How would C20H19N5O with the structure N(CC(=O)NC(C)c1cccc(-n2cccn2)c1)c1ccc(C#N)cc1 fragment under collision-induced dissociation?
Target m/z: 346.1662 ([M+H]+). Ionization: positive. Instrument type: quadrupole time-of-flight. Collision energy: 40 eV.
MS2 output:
103.0548 5 C8H7+
117.0703 4
130.0657 8 C9H8N+
131.0607 9 C8H7N2+
144.0812 18 C10H10N+
156.0684 12 C10H8N2+
171.0922 100 C11H11N2+
